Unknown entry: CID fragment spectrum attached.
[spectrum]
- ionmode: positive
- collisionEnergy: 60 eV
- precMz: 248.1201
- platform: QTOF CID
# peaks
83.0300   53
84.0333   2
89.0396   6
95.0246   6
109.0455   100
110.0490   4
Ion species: [M+H]+. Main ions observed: 109.0455 C7H6F+; 95.0246 C4H3N2O+. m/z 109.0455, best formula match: C7H6F+. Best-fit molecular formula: C13H14FN3O. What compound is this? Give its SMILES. n1cc(C(=O)NCc2ccc(F)cc2)cn1CC. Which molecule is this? 1-ethyl-N-[(4-fluorophenyl)methyl]-1H-pyrazole-4-carboxamide.
